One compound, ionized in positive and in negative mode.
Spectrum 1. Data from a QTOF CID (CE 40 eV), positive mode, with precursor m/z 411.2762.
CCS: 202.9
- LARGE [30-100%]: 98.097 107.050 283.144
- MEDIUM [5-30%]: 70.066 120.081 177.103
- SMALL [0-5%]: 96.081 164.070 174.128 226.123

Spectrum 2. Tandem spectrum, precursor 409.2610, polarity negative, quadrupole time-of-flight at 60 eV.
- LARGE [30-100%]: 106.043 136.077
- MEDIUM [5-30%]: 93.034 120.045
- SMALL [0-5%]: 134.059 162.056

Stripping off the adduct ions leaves 410.2689 from 411.2762 as [M+H]+, 410.2683 from 409.2610 as [M-H]-.
FORMULA: C24H34N4O2
FRAGMENTS: from the [M-H]- precursor, 136.077 C8H10NO-, 120.045 C7H6NO-, 93.034 C6H5O-
SMILES: CN1CCC(N(C)CC(NC(=O)N(C)Cc2cccc(O)c2)c2ccccc2)CC1
